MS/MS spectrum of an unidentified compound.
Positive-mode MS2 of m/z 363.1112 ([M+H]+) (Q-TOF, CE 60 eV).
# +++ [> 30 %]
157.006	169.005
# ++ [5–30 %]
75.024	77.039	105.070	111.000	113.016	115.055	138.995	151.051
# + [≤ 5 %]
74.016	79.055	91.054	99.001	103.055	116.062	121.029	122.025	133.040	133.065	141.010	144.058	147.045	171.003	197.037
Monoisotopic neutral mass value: 362.1033. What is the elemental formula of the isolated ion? C18H20ClN2O4+. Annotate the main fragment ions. 169.005 C8H6ClO2+, 157.006 C7H6ClO2+, 151.051 C7H7N2O2+, 138.995 C7H4ClO+, 113.016 C6H6Cl+, 111.000 C6H4Cl+, 77.039 C6H5+, 75.024 C6H3+. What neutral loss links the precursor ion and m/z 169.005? C10H14N2O2. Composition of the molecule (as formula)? C18H19ClN2O4. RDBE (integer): 10. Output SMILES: CCOC(=O)c1ccc(NCc2cc(Cl)c3c(c2)OCCCO3)nc1. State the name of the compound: ethyl 6-{[(9-chloro-3,4-dihydro-2H-1,5-benzodioxepin-7-yl)methyl]amino}pyridine-3-carboxylate.
